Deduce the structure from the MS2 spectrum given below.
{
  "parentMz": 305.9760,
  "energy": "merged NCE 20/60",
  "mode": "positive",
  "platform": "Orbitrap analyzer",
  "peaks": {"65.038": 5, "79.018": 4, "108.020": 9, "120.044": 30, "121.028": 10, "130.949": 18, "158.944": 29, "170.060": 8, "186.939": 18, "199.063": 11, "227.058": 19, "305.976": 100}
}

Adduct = [M+H]+
Formula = C13H8BrNO3
Smiles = n1c(-c2ccc(O)cc2)oc2c(Br)cc(O)cc12
